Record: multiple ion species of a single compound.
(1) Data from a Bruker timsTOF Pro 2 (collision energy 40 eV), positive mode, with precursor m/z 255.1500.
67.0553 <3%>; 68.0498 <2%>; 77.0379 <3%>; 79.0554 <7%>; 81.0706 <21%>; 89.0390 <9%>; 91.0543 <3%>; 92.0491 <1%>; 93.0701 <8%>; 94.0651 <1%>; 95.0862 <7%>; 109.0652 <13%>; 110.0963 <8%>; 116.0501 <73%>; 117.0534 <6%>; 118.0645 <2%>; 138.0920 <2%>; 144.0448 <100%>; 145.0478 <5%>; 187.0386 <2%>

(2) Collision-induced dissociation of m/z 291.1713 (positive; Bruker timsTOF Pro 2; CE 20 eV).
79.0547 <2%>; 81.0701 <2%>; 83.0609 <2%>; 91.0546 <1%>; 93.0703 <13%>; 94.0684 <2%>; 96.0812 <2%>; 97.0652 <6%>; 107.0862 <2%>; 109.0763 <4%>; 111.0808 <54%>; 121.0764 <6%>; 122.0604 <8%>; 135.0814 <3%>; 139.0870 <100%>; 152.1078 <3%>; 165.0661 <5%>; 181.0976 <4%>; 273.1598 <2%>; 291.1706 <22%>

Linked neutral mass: 290.1639 from 255.1500 as [M+H-2H2O]+; 290.1640 from 291.1713 as [M+H]+
From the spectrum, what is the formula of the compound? C16H22N2O3
Give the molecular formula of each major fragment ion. from the [M+H]+ precursor, 139.0870 C7H11N2O+, 122.0604 C7H8NO+, 111.0808 C7H11O+, 97.0652 C6H9O+, 93.0703 C7H9+
Any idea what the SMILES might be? C=CC1OCCC1c1noc(CC2CCC3(CCC3)O2)n1
